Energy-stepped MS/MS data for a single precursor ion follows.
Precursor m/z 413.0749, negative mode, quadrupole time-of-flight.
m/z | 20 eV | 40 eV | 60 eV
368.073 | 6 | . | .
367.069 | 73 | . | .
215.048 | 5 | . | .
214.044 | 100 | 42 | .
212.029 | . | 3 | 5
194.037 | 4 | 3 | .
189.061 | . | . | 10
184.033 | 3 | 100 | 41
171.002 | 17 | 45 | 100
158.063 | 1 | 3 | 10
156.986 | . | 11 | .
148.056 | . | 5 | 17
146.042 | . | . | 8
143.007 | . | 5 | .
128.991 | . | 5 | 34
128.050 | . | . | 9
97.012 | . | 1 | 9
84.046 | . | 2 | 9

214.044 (C10H10ClFNO-) is most intense at low collision energy but is overtaken by 171.002 (C8H5ClFO-) at high collision energy.
Adduct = [M+HCOO]-
Fragments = 367.069 C17H17ClFN2O2S-, 214.044 C10H10ClFNO-, 184.033 C9H8ClFN-, 171.002 C8H5ClFO-, 156.986 C7H3ClFO-, 148.056 C9H7FN-, 128.991 C6H3ClF-
Formula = C17H18ClFN2O2S
Smiles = O=C(NCCc1cccs1)N1CCOC(c2ccc(F)c(Cl)c2)C1
